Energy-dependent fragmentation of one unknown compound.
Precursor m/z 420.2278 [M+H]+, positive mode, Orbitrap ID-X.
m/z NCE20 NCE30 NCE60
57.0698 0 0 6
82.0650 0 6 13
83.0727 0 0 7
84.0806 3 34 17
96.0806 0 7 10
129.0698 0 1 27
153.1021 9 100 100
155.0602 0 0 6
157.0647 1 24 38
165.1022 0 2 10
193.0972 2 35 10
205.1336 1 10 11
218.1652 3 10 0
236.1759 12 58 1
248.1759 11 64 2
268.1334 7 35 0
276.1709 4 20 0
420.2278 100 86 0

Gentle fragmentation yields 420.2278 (C25H30N3O3+) as the main ion, while stronger fragmentation makes 153.1021 (C8H13N2O+) the main ion.
Q: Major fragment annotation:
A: 276.1709 C15H22N3O2+; 268.1334 C17H18NO2+; 248.1759 C14H22N3O+; 236.1759 C13H22N3O+; 205.1336 C12H17N2O+; 157.0647 C11H9O+; 153.1021 C8H13N2O+; 129.0698 C10H9+
Q: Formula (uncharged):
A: C25H29N3O3
Q: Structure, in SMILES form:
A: CC(C)(C)c1ccc(=O)n(C2CCN(C(=O)COc3ccc4ccccc4c3)CC2)n1
